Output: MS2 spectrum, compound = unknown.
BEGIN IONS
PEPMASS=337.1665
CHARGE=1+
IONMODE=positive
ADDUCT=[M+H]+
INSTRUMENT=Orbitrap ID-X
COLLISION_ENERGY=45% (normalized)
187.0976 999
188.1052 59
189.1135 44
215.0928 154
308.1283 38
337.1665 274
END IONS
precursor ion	C19H21N4O2+
fragments	308.1283 C17H16N4O2+, 215.0928 C11H11N4O+, 189.1135 C10H13N4+, 188.1052 C10H12N4+, 187.0976 C10H11N4+
formula	C19H20N4O2
smiles	CCOc1ccccc1C(=O)NCc1cc(-c2ccncc2)nn1C
